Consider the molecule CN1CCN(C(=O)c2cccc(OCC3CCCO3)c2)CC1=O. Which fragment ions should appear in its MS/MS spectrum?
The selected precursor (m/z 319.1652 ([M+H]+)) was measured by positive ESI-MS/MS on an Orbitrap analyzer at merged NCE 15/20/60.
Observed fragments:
Peak m/z: 205.0861 121.0282 319.1654 111.0438 178.0865 65.0383 43.0177 235.1080 67.0540 85.0646
Abundance: 100 78 67 22 12 12 11 8 7 6
ann: [C12H13O3+] [C7H5O2+] [C17H23N2O4+] - [C10H12NO2+] [C5H5+] [C2H3O+] [C12H15N2O3+] [C5H7+] [C5H9O+]
